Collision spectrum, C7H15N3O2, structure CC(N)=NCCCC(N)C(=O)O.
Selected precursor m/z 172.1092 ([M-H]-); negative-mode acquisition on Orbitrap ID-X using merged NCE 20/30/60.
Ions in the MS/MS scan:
strong (>30%): 172.109 [C7H14N3O2-]
medium (5-30%): 57.045 [C2H5N2-] 131.082 113.072 [C5H9N2O-]
weak (<5%): 41.014 [CHN2-] 114.056 [C5H8NO2-] 40.019 [C2H2N-]
